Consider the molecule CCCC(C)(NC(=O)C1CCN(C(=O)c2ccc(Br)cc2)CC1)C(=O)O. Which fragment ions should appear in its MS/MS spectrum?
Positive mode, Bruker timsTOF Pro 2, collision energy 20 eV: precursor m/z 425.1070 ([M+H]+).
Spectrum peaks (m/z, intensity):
high (over 30%): 294.0130, 379.1020, 407.0954, 425.1079
mid (5 to 30%): 86.0962
